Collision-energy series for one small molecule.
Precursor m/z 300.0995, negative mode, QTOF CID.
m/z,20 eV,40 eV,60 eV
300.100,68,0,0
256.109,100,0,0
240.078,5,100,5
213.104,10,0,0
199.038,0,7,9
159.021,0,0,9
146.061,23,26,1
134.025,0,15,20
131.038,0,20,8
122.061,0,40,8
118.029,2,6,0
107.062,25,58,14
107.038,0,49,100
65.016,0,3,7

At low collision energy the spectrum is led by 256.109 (C14H14N3O2-); at high energy, 107.038 (C6H5NO-) takes over.
- What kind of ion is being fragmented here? [M-H]-
- Major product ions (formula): 256.109 C14H14N3O2-; 240.078 C13H10N3O2-; 134.025 C7H4NO2-; 131.038 C8H5NO-; 122.061 C7H8NO-; 107.062 C6H7N2-; 107.038 C6H5NO-
- Predicted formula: C15H15N3O4
- Can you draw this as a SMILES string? COc1cc(NC(=O)c2cc(C3CC3)[nH]n2)ccc1C(=O)O
